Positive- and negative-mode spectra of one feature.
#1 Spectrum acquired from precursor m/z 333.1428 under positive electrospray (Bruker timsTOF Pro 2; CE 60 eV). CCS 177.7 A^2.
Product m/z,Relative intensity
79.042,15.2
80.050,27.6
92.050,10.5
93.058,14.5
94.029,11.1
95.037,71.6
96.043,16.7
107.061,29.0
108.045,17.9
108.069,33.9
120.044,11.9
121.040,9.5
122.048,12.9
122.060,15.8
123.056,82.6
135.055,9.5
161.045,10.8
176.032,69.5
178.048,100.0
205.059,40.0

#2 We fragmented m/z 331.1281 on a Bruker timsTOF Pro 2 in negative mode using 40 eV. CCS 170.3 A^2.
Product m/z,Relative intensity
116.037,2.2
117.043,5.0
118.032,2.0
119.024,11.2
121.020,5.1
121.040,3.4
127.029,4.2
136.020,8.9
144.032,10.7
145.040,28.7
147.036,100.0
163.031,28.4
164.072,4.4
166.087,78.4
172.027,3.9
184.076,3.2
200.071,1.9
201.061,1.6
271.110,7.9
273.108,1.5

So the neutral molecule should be 332.1355 from 333.1428 as [M+H]+, 332.1354 from 331.1281 as [M-H]-.
Which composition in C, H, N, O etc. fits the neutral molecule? C15H19F3N2O3. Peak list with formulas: from the [M-H]- precursor, 163.031 C8H4FN2O-; 145.040 C8H5N2O-; 144.032 C8H4N2O-; 136.020 C7H3FNO-; 119.024 C6H3N2O-. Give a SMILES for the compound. c1cc(CNC(=O)C2CCCOC2C)c(OCC(F)(F)F)cn1. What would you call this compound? (2S,3S)-2-methyl-N-{[3-(2,2,2-trifluoroethoxy)pyridin-4-yl]methyl}oxane-3-carboxamide.
